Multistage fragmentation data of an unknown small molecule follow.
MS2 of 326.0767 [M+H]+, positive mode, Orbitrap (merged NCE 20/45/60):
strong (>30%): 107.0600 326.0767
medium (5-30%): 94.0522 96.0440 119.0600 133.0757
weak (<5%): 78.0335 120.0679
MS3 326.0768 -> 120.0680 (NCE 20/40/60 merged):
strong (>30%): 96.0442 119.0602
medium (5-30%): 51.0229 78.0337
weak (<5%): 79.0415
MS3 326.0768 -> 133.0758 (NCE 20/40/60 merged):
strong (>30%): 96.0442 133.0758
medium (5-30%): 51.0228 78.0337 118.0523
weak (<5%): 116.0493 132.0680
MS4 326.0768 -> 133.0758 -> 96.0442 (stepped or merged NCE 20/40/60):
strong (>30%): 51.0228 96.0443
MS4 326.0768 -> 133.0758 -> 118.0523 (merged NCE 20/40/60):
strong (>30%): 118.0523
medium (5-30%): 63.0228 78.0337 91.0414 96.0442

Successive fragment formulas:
C14H14F2N3O2S+ -(C7H6F2NO2S)-> C7H8N2+
C14H14F2N3O2S+ -(C6H5F2NO2S)-> C8H9N2+ -(CH3)-> C7H6N2+
Question: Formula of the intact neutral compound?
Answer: C14H13F2N3O2S
Question: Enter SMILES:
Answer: O=S(=O)(NC1CN(c2ccccn2)C1)c1cc(F)cc(F)c1
